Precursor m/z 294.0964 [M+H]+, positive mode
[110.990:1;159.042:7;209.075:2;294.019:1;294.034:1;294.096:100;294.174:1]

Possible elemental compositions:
C8H16N5O5P (+0.7 ppm), C7H18ClF2N5OS (+0.9 ppm), C13H10F3N5 (+1.0 ppm), C12H17F2NO3S (-2.0 ppm); 14 CHNOPSFCl formulas within 5 ppm
Best-fit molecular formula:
C13H10F3N5
Peak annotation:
159.042 C8H6F3+
Write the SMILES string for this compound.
FC(F)(F)c1cccc(CNc2ncnc3[nH]ncc23)c1
Which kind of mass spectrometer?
Orbitrap ID-X
CE:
NCE 20%
